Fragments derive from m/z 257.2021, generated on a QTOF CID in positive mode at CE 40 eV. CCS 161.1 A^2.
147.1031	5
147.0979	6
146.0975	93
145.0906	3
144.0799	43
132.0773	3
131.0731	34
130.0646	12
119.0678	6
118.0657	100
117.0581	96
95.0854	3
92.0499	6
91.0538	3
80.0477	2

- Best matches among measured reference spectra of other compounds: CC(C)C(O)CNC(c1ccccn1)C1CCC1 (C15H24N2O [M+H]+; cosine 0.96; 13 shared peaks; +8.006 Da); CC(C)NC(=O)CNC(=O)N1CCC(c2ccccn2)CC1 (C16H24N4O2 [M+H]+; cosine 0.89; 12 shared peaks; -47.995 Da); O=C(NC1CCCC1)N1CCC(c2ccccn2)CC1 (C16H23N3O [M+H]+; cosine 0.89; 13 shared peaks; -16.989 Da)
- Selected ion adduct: [M+H-H2O]+
- What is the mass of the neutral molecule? 274.2045
- What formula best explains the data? C17H26N2O
- Deduce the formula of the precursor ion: C17H25N2+
- Annotated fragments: 146.0975 C10H12N+; 144.0799 C10H10N+; 131.0731 C9H9N+; 130.0646 C9H8N+; 118.0657 C8H8N+; 117.0581 C8H7N+; 95.0854 C7H11+; 92.0499 C6H6N+
- Connectivity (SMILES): CC1CCCC1(O)CNC(c1ccccn1)C1CCC1
